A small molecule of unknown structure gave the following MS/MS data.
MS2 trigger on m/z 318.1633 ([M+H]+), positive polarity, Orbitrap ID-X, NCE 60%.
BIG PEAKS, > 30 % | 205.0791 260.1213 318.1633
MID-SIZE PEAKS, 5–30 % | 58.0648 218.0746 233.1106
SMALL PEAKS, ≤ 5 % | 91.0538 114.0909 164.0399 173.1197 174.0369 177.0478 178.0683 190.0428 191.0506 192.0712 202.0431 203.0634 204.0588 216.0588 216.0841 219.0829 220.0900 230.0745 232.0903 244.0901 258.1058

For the [M+H]+ case the neutral comes to 318.1633 - 1.0073 = 317.1560 Da.
15 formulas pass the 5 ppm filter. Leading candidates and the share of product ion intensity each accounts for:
C17H23N3OS -0.5 ppm, 100%
C11H22F3N3O4 -0.7 ppm, 92%
C16H25ClFNO2 +0.8 ppm, 95%
C10H20FN9S +4.4 ppm, 93%
m/z 174.0369: C10H8NS+ (C17H23N3OS); unassigned (C16H25ClFNO2).
C17H23N3OS accounts for the largest share of fragment intensity and is selected (-0.5 ppm, RDBE 8).
Fragment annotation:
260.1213 C14H18N3S+, loss of C3H6O
232.0903 C12H14N3S+, loss of C5H10O
218.0746 C11H12N3S+, loss of C6H12O
205.0791 C11H13N2S+, loss of C6H11NO
58.0648 C3H8N+, loss of C14H16N2OS
Here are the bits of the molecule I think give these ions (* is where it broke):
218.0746 *N(*)c1ncnc2sc3c(c12)CCCCC3
205.0791 *c1ncnc2sc3c(c12)CCCCC3
Our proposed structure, C1(C)CN(c2ncnc3sc4c(c23)CCCCC4)CC(C)O1, matches the formula C17H23N3OS.
